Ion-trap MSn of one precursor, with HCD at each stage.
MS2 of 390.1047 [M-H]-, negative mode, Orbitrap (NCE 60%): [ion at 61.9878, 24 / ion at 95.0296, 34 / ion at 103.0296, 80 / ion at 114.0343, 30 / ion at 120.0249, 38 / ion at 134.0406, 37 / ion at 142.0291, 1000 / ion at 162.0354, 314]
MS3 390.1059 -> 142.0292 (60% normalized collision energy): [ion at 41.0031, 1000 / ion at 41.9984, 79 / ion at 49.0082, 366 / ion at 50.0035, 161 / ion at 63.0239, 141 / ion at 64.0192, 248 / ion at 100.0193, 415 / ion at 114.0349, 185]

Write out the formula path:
C22H14F2N3O2- -(C13H10F2N2O)-> C9H4NO-
Anyone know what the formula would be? C22H15F2N3O2. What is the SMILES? O=C(NC(c1cccc(F)c1)c1ccccn1)c1cc(=O)[nH]c2ccc(F)cc12.
